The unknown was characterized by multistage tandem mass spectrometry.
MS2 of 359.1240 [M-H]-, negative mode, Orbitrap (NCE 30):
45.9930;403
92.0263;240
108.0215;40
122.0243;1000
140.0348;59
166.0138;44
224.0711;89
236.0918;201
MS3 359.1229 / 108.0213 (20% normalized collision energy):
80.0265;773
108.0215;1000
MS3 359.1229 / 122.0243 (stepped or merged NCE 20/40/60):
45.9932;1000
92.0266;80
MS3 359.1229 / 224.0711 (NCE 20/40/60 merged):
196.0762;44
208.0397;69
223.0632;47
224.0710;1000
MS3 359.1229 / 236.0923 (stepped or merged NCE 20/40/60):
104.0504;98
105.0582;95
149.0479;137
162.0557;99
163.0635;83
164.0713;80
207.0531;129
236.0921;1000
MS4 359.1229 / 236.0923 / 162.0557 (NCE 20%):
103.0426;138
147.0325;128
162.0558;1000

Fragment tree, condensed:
C18H19N2O6-, minus C12H15N2O4 gives C6H4O2-
C18H19N2O6-, minus C12H15NO4 gives C6H4NO2-
C18H19N2O6-, minus C4H9NO4 gives C14H10NO2-
C18H19N2O6-, minus C6H5NO2 gives C12H14NO4-, minus C3H6O2 gives C9H8NO2-
{"formula": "C18H20N2O6", "class": "Hydropyridines", "name": "nitrendipine", "smiles": "CCOC(=O)C1=C(C)NC(C)=C(C(=O)OC)C1c1cccc([N+](=O)[O-])c1"}
